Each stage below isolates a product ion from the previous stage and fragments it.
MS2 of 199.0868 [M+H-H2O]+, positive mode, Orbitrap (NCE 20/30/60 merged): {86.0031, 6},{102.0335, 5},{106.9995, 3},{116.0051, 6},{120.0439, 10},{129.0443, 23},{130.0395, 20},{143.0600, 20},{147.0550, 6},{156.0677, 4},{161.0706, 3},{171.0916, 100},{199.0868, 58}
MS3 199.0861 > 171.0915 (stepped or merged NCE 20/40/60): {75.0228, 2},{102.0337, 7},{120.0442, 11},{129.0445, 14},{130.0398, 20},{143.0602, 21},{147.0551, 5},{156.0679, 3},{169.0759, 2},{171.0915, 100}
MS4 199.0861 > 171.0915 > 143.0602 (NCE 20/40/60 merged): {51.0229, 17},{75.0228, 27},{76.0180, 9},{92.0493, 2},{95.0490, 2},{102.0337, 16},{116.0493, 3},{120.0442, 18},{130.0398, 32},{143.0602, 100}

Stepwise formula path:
C12H11N2O+ -(CO)-> C11H11N2+ -(C2H4)-> C9H7N2+
Q: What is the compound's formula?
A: C12H12N2O2
Q: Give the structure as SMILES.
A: c12ccccc1nc(CC(C)C(=O)O)cn2
Q: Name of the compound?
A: 2-methyl-3-(quinoxalin-2-yl)propanoic acid
